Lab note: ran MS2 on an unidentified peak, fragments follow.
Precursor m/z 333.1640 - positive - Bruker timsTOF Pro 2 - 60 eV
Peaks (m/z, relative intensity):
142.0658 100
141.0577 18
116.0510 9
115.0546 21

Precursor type [M+H]+; M(neutral) = 333.1640 - 1.0073 = 332.1567 Da.
formula_candidates=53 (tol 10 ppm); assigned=C18H24N2O2S; error=+2.6 ppm; rdbe=8
Candidate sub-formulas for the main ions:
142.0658 C10H8N+, loss of C8H17NO2S
141.0577 C10H7N+, loss of C8H18NO2S
Compound: CN(Cc1cccc2cccnc12)C1CCCCC1S(C)(=O)=O; Formula: C18H24N2O2S
